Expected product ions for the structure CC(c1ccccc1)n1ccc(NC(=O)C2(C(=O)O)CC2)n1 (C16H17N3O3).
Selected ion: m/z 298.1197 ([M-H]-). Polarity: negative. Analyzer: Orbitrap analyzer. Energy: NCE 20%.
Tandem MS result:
148.051 37 C7H6N3O-
149.059 356 C7H7N3O-
150.067 62 C7H8N3O-
186.103 20 C11H12N3-
254.129 999 C15H16N3O-
298.119 248 C16H16N3O3-
